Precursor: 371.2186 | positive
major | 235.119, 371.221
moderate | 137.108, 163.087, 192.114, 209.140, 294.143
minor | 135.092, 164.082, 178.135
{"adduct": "[M+H]+", "candidate_formulas": "C19H26N6O2 (-1.1 ppm), C14H27ClN10 (+1.2 ppm), C18H36ClFO2S (+1.3 ppm), C17H36FO3PS (+1.7 ppm); 48 CHNOPSFCl formulas within 10 ppm", "formula": "C19H26N6O2", "fragments": "235.119 C11H15N4O2+, 209.140 C10H17N4O+, 192.114 C10H14N3O+, 163.087 C9H11N2O+, 137.108 C8H13N2+", "smiles": "n1c(C)cc(CNC(=O)NC2CCCN(c3nccn(C)c3=O)C2)cc1C", "instrument": "Bruker timsTOF Pro 2", "collision_energy": "20 eV", "ccs": "203.6"}
